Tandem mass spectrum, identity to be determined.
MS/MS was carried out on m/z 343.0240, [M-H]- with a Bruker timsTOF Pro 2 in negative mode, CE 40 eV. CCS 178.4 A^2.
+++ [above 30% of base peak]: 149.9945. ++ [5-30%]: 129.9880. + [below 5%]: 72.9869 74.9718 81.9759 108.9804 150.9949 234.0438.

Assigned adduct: [M-H]-. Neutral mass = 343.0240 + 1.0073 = 344.0313 Da.
Taking C13H11ClF2N4OS from the 142 candidates at 10 ppm (+0.8 ppm error, RDBE 9).
Major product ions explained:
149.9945 C3H2F2N3S-, loss of C10H8ClNO
129.9880 C3HFN3S-, loss of C10H9ClFNO
Product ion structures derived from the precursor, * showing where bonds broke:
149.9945 *Nc1nnc(C(F)F)s1
Solution: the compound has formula C13H11ClF2N4OS and SMILES O=C(Nc1nnc(C(F)F)s1)NC1CCc2cc(Cl)ccc21.
